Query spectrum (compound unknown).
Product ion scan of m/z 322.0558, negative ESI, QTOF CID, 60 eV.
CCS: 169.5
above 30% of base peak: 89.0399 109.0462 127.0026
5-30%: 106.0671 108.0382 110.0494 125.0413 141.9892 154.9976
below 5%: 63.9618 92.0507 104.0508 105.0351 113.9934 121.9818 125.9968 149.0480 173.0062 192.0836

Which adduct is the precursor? [M-H]-. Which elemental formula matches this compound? C15H14FNO4S. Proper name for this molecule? 4-(3-fluoro-2-methylbenzenesulfonamido)-3-methylbenzoic acid. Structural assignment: Cc1cc(C(=O)O)ccc1NS(=O)(=O)c1cccc(F)c1C.
